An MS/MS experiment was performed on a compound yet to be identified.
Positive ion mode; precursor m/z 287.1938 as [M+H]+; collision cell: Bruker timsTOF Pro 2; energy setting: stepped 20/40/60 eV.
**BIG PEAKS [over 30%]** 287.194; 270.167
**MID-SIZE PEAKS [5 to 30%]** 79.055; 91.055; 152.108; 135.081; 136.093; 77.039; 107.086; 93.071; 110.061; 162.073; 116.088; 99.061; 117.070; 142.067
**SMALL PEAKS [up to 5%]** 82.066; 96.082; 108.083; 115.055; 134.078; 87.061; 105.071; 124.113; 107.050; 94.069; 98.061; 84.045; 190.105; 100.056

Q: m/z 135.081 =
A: C9H11O+
Q: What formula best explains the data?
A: C15H24F2N2O
Q: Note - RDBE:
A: 4
Q: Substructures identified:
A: amide, primary amine
Q: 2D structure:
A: NC1CCC2(CC1)CC2C(=O)N1CCCC(F)(F)CC1
